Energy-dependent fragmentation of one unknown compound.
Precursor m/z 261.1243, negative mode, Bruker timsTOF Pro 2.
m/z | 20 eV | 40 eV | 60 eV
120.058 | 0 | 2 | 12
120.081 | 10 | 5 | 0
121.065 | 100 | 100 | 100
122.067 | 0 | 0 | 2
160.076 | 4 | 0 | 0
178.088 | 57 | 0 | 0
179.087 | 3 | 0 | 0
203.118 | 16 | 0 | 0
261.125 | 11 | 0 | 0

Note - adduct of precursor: [M-H]-. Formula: C14H18N2O3. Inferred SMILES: Cc1cccc(C)c1OCC(=O)NC1CNC(=O)C1.
